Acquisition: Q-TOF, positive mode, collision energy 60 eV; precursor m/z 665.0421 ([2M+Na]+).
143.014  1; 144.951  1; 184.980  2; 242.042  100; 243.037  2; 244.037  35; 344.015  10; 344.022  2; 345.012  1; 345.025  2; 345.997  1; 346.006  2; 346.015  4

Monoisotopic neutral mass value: 321.0260
Chemical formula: C12H16ClNO3S2
Molecular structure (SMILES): CC(CS(C)(=O)=O)N(C(=O)c1ccc(Cl)s1)C1CC1
Library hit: 5-chloro-N-cyclopropyl-N-(1-methanesulfonylpropan-2-yl)thiophene-2-carboxamide
